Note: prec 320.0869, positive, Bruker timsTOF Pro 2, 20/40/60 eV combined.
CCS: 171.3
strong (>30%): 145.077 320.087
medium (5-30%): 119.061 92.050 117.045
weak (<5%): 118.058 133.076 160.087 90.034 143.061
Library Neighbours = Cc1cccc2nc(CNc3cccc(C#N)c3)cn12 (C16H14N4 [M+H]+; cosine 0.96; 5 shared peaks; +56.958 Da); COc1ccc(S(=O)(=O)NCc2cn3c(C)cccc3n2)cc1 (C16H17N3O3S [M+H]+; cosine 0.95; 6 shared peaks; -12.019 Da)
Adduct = [M+H]+
Neutral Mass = 319.0791
Formula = C15H14FN3O2S
Groups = sulfonamide, benzene ring, pyridine, imidazole, aryl fluoride
Smiles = Cc1cccc2nc(CNS(=O)(=O)c3ccc(F)cc3)cn12
